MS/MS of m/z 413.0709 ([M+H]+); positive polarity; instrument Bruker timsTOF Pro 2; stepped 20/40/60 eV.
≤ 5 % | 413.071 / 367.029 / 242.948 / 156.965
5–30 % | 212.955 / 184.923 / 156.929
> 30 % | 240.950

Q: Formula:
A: C17H21BrN2O5
Q: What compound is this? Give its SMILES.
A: CCOC(=O)N1CCC(NC(=O)c2cc(Br)c3c(c2)OCCO3)CC1
Q: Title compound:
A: ethyl 4-(8-bromo-2,3-dihydro-1,4-benzodioxine-6-amido)piperidine-1-carboxylate
